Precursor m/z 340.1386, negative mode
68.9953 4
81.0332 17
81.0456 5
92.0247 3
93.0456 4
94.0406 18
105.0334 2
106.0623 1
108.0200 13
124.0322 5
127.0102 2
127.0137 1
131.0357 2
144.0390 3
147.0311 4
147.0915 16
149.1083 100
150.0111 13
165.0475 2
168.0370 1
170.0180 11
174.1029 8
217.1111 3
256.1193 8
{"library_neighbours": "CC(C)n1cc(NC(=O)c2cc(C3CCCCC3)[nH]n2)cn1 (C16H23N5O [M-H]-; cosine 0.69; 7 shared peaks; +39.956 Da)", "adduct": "[M-H]-", "formula": "C15H18F3N5O", "smiles": "O=C(Nc1ccn(CC(F)(F)F)n1)c1cc(C2CCCCC2)n[nH]1", "instrument": "Bruker timsTOF Pro 2", "collision_energy": "60 eV", "ccs": "199.7"}
